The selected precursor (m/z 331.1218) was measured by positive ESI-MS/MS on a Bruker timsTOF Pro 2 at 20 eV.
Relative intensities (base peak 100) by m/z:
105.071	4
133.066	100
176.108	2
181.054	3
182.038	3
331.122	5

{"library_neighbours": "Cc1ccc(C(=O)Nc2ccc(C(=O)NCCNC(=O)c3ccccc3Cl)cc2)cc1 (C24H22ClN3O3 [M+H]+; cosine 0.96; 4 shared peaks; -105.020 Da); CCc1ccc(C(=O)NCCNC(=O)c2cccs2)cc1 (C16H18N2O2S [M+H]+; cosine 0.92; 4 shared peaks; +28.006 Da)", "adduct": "[M+H]+", "neutral_mass": "330.1135", "formula": "C18H19ClN2O2", "precursor_ion": "C18H20ClN2O2+", "fragments": "182.038 C9H9ClNO+, 181.054 C9H10ClN2+, 133.066 C9H9O+, 105.071 C8H9+", "smiles": "Cc1ccc(C)c(C(=O)NCCNC(=O)c2ccccc2Cl)c1", "name": "2-chloro-N-{2-[(2,5-dimethylphenyl)formamido]ethyl}benzamide"}
